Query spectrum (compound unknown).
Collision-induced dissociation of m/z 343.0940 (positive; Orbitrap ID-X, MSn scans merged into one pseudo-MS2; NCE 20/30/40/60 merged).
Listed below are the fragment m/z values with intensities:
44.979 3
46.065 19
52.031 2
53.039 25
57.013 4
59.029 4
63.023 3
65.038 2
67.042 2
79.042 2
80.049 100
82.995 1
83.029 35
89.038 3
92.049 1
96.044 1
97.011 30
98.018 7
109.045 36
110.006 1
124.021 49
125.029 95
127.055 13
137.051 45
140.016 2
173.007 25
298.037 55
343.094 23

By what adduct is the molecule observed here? [M+H]+
What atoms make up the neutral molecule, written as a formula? C15H19FN2O2S2
Structure, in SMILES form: Cc1cc(S(=O)(=O)NCC(c2ccsc2)N(C)C)ccc1F
